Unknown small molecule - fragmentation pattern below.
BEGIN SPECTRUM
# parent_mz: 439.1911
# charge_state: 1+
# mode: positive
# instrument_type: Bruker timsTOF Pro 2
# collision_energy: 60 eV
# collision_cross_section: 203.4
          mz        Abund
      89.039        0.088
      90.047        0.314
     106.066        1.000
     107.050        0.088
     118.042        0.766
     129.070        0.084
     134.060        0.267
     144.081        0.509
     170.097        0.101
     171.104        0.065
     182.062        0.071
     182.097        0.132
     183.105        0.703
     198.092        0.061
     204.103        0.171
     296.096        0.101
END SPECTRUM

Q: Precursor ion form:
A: [M+H]+
Q: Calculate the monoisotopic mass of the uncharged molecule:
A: 438.1825
Q: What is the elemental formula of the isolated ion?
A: C21H31N2O6S+
Q: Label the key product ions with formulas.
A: 144.081 C10H10N+; 134.060 C8H8NO+; 118.042 C8H6O+; 106.066 C7H8N+; 90.047 C7H6+
Q: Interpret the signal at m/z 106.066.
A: C7H8N+
Q: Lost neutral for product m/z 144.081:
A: C11H21NO6S
Q: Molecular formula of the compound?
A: C21H30N2O6S
Q: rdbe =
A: 8
Q: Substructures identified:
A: ester; amide; methoxy; tertiary amine; benzene ring; morpholine
Q: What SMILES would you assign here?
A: COC(=O)C1(NC(=O)c2ccc(CN3CC(C)OC(C)C3)cc2)CCS(=O)(=O)CC1
